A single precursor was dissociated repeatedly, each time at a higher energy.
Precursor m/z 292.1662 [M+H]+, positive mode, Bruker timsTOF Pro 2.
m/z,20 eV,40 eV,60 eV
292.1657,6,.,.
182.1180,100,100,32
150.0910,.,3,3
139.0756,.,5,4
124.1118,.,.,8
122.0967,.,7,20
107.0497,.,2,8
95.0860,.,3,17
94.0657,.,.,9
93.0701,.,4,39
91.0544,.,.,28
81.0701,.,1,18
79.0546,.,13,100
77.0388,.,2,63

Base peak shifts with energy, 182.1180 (C10H16NO2+) first, then 79.0546 (C6H7+) at the top of the ramp.
fragments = 182.1180 C10H16NO2+, 122.0967 C8H12N+, 95.0860 C7H11+, 93.0701 C7H9+, 91.0544 C7H7+, 81.0701 C6H9+, 79.0546 C6H7+, 77.0388 C6H5+
formula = C15H21N3O3
smiles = COC(=O)C12CCCC1CN(Cc1nc(C3CC3)no1)C2
name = methyl 2-[(3-cyclopropyl-1,2,4-oxadiazol-5-yl)methyl]-octahydrocyclopenta[c]pyrrole-3a-carboxylate
